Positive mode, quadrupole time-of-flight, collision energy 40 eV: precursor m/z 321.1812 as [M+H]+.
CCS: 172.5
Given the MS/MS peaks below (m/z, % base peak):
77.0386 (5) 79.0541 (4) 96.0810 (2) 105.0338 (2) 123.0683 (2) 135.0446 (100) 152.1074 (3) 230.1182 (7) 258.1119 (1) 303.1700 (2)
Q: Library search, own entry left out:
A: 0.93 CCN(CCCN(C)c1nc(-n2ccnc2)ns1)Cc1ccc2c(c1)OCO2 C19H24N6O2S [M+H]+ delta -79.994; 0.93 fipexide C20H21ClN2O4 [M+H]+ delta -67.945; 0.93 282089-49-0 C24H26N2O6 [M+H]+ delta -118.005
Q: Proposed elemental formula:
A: C17H24N2O4
Q: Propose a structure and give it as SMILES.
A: CN(C)C(=O)CC1(O)CCCN(Cc2cccc3c2OCO3)C1
